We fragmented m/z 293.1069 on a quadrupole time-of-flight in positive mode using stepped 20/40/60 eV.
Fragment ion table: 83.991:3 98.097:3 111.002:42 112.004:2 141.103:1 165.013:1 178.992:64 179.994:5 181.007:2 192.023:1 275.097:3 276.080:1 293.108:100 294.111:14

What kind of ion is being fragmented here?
[M+H]+
Determine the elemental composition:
C13H16N4O2S
Proposed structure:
O=C(NCC1CCCNC1)c1cnc2sccn2c1=O
